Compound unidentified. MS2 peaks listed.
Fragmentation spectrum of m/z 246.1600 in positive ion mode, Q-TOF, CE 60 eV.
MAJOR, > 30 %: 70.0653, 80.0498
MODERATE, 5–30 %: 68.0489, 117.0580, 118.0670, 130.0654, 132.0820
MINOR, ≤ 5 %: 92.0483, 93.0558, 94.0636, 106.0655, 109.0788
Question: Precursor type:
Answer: [M+H]+
Question: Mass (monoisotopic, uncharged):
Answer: 245.1528
Question: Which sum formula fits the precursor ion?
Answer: C14H20N3O+
Question: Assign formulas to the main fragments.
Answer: 117.0580 C8H7N+; 80.0498 C5H6N+; 70.0653 C4H8N+
Question: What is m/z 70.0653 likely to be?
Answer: C4H8N+
Question: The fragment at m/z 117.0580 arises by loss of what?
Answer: C6H13N2O
Question: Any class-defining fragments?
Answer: 70.0653 = pyrrolinium (proline/pyrrolidine immonium)
Question: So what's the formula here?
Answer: C14H19N3O
Question: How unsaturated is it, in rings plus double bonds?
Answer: 7
Question: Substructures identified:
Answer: amide, secondary amine, pyridine, pyrrolidine
Question: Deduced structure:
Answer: O=C(C1CCCN1)N1CCCC1c1cccnc1
Question: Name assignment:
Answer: 3-{1-[(2S)-pyrrolidine-2-carbonyl]pyrrolidin-2-yl}pyridine
